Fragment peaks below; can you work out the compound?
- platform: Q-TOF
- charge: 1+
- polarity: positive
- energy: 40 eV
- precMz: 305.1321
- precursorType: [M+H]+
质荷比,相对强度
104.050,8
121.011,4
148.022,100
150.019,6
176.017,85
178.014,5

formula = C16H20N2O2S
smiles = CCOCC1CCN(C(=O)c2nsc3ccc(C)cc23)C1
